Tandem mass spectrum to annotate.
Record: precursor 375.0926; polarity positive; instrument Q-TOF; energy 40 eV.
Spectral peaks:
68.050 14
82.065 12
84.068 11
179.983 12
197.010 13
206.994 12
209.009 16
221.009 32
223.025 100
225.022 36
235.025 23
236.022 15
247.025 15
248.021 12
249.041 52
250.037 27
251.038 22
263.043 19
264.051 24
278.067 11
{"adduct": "[M+H]+", "formula": "C14H14ClF3N6O", "smiles": "O=C(Cn1ccnn1)N1CCN(c2ncc(C(F)(F)F)cc2Cl)CC1"}
